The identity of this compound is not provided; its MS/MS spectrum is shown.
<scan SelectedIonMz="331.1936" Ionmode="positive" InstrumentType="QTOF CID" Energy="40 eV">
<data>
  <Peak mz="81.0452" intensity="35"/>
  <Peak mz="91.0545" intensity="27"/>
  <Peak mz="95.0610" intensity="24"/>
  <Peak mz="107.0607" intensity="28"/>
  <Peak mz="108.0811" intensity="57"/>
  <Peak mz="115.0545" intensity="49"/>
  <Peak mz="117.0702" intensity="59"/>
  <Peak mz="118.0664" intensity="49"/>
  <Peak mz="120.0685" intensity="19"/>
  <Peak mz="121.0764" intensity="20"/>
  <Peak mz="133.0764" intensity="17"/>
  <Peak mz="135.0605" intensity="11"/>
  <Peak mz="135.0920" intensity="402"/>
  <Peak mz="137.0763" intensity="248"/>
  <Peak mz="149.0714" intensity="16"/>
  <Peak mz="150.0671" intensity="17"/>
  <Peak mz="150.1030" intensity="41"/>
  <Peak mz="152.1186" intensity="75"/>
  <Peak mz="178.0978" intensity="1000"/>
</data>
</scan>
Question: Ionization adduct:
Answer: [M+H]+
Question: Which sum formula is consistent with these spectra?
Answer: C18H23FN4O
Question: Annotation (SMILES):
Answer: C1CN(C(=O)NC(C)c2ccc(C)c(F)c2)CCC1c1c[nH]cn1
Question: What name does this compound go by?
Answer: N-[(1R)-1-(3-fluoro-4-methylphenyl)ethyl]-4-(1H-imidazol-4-yl)piperidine-1-carboxamide
